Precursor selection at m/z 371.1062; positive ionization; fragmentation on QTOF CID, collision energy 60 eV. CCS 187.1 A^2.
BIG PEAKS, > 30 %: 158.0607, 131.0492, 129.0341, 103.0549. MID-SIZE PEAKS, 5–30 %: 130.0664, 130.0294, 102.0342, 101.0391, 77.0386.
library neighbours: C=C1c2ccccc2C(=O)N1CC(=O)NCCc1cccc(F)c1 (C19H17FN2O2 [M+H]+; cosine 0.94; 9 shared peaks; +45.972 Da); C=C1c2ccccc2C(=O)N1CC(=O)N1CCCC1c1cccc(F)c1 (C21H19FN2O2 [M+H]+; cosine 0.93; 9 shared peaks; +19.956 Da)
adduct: [M+H]+
neutral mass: 370.0987
formula: C19H18N2O4S
diagnostic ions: 77.0386 = phenyl
smiles: C=C1c2ccccc2C(=O)N1CC(=O)Nc1ccc(S(=O)(=O)CC)cc1
